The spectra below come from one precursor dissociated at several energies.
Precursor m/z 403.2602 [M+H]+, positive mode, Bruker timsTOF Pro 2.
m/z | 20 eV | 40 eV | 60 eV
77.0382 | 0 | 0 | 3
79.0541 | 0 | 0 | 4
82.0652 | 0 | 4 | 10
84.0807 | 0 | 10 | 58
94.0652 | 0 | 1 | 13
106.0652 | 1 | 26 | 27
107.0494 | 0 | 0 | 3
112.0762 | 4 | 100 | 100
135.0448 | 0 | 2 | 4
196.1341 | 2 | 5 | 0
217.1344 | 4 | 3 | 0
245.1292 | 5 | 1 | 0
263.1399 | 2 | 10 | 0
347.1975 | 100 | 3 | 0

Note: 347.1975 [C19H27N2O4+] is the top peak at low CE, replaced by 112.0762 [C6H10NO+] once the energy is high.
{"fragments": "347.1975 C19H27N2O4+; 263.1399 C14H19N2O3+; 112.0762 C6H10NO+; 106.0652 C7H8N+; 94.0652 C6H8N+; 84.0807 C5H10N+", "formula": "C23H34N2O4", "smiles": "CC(C)(C)OC(=O)C(NC(=O)C1CCN(C(=O)C(C)(C)C)CC1)c1ccccc1"}
